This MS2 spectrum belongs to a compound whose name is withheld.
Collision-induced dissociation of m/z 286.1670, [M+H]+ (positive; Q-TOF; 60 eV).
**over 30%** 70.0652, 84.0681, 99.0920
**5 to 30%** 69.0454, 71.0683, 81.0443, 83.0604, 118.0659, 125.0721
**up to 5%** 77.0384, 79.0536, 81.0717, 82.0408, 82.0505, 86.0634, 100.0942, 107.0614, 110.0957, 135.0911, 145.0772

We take [M+H]+, so the intact neutral weighs 286.1670 - 1.0073 = 285.1597 Da.
10 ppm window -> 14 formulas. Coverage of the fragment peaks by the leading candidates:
C12H20FN5O2 -1.3 ppm, 96%
C15H19N5O +2.7 ppm, 97%
C13H24N3O2P -3.1 ppm, 96%
Result: C15H19N5O (+2.7 ppm, RDBE 9). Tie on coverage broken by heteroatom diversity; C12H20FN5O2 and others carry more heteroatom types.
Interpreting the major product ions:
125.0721 C6H9N2O+, loss of C9H11N3
107.0614 C6H7N2+, loss of C9H13N3O
99.0920 C5H11N2+, loss of C10H9N3O
84.0681 C4H8N2+, loss of C11H12N3O
83.0604 C4H7N2+, loss of C11H13N3O
81.0443 C4H5N2+, loss of C11H15N3O
70.0652 C4H8N+, loss of C11H12N4O
69.0454 C3H5N2+, loss of C12H15N3O
For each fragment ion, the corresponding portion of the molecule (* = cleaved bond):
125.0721 *C(=O)C1CNCCN1C
99.0920 *C1CNCCN1C
84.0681 *C1CNCCN1*
83.0604 *C1CNCCN1*
The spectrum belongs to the C15H19N5O compound C1CNCC(C(=O)Nc2c[nH]nc2-c2ccccc2)N1C.
Isomers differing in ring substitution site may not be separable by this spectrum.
